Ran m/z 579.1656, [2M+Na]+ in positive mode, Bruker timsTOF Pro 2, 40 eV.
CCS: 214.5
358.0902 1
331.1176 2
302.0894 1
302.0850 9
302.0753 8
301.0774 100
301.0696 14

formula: C11H13F3N2O3
rdbe: 5
